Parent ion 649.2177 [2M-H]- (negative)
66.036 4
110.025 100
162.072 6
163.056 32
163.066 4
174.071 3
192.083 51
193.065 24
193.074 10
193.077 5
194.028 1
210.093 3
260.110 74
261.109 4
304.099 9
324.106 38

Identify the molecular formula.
C16H17F2NO4
What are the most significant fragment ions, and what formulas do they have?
324.106 C16H16F2NO4-, 304.099 C16H15FNO4-, 192.083 C11H11FNO-, 163.056 C10H8FO-, 162.072 C10H9FN-
Identify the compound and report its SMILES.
O=C(O)C1CC1C(=O)NC1(c2ccc(F)cc2F)CCOCC1
Annotated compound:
2-{[4-(2,4-difluorophenyl)oxan-4-yl]carbamoyl}cyclopropane-1-carboxylic acid
Instrument:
Bruker timsTOF Pro 2
Energy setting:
60 eV
CCS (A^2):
239.1
